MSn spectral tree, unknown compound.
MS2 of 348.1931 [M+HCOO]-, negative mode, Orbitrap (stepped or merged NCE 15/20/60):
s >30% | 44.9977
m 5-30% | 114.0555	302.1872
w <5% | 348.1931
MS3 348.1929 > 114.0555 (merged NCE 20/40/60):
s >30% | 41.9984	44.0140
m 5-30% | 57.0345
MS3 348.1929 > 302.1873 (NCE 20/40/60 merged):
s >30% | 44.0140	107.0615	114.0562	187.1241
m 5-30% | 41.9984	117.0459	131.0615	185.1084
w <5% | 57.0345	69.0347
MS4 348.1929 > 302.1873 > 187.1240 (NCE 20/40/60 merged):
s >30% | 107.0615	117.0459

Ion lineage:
C18H26N3O4- -(C13H18N2O2)-> C5H8NO2-
C18H26N3O4- -(CH2O2)-> C17H24N3O2- -(C5H9NO2)-> C12H15N2-
Formula: C17H25N3O2
Smiles: CC(O)CCNC(=O)Nc1ccccc1N1CC2CCC1C2
